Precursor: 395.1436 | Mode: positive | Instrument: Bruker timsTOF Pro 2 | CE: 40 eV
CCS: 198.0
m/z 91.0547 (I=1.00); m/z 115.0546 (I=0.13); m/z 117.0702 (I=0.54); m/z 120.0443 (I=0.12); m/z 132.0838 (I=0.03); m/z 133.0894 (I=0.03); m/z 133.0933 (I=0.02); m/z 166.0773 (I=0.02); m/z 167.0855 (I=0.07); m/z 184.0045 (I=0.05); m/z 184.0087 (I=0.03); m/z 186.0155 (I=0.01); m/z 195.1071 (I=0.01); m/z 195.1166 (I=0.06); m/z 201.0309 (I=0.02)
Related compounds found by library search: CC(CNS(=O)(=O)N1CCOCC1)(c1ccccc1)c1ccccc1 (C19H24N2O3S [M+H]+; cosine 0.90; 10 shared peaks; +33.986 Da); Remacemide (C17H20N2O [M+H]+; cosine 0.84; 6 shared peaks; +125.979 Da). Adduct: [M+H]+. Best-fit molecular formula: C22H22N2O3S. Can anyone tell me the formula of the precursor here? C22H23N2O3S+. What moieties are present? amide; sulfonamide; benzene ring. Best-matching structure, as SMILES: CC(CNS(=O)(=O)c1ccc(C(N)=O)cc1)(c1ccccc1)c1ccccc1. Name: 4-[(2,2-diphenylpropyl)sulfamoyl]benzamide.
